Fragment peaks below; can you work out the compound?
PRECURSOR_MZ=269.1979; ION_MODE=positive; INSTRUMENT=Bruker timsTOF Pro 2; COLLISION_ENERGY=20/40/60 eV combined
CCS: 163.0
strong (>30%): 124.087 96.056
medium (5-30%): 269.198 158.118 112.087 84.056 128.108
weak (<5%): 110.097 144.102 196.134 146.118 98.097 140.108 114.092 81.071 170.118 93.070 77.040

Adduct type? [M+H]+. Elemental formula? C13H24N4O2. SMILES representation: CCn1nnc(C)c1CN1CCCCC1(CO)CO.
